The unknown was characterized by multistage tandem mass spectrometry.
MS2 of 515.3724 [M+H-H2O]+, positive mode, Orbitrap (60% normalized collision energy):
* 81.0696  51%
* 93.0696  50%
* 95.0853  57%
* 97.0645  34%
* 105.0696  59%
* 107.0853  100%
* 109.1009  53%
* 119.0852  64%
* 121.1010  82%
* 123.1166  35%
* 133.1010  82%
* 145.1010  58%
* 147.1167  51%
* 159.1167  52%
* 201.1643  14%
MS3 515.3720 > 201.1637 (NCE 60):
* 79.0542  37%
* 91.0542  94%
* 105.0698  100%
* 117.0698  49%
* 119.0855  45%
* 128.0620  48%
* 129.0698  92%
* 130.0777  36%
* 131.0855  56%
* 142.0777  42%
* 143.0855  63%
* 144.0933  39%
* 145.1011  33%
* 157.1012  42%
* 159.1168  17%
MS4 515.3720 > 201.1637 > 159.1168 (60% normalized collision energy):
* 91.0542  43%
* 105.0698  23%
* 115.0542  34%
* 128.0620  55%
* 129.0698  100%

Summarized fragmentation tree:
C32H51O5+ -(C17H30O5)-> C15H21+ -(C3H6)-> C12H15+
formula: C32H52O6
smiles: CC12CCC(C(C)CC(O)C(OC(C)=O)C(C)(C)O)=C1CC(O)C1C3(C)CCC(=O)C(C)(C)C3CCC12C
name: alisol A 24-acetate
